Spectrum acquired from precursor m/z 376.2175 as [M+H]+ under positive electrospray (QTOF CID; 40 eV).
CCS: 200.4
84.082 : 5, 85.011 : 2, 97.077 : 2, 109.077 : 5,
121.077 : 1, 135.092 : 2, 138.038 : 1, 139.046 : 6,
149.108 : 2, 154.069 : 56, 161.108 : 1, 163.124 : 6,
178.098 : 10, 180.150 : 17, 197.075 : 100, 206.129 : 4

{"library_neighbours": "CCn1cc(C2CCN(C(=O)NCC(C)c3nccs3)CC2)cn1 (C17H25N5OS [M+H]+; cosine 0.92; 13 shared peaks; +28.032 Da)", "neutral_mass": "375.2093", "formula": "C19H29N5OS", "fragments": "197.075 C9H13N2OS+; 180.150 C10H18N3+; 178.098 C9H12N3O+; 154.069 C8H12NS+; 139.046 C7H9NS+", "rdbe": "8", "groups": "urea; piperidine; pyrazole; thiazole", "smiles": "CCn1cc(C2CCN(C(=O)NCCc3csc(C(C)C)n3)CC2)cn1"}
